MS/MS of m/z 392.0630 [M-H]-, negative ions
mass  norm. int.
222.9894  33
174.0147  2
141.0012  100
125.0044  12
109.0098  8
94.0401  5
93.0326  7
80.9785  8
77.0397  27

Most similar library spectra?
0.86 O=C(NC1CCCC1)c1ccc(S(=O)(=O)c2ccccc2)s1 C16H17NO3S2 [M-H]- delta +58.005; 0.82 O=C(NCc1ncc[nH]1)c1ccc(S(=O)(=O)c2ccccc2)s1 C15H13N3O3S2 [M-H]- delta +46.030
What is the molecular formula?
C18H19NO5S2
Which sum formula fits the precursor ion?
C18H18NO5S2-
What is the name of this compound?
rac-(2R,3R)-1-[5-(benzenesulfonyl)thiophene-2-carbonyl]-2-methylpiperidine-3-carboxylic acid
SMILES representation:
C1CC(C(=O)O)C(C)N(C(=O)c2ccc(S(=O)(=O)c3ccccc3)s2)C1
Instrument:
Bruker timsTOF Pro 2
Collision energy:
60 eV
CCS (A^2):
193.6
